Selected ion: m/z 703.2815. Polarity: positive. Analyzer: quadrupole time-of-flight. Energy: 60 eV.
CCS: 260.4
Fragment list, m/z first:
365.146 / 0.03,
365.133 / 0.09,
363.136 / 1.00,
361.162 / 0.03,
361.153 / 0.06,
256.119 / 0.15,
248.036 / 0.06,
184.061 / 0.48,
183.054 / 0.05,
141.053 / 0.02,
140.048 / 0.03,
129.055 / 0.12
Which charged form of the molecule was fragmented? [2M+Na]+. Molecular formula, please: C16H24N2O4S. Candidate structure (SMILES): CCCS(=O)(=O)Nc1ccccc1C(=O)NC1CC(O)C1(C)C.
